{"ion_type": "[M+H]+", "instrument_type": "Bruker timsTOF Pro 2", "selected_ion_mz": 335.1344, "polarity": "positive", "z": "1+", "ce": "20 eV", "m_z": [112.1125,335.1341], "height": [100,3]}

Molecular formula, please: C16H19FN4OS
Formula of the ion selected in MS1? C16H20FN4OS+
Output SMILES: C1CCCN(Cc2nnc(C(=O)Nc3ccc(F)cc3)s2)CC1
Known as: 5-[(azepan-1-yl)methyl]-N-(4-fluorophenyl)-1,3,4-thiadiazole-2-carboxamide
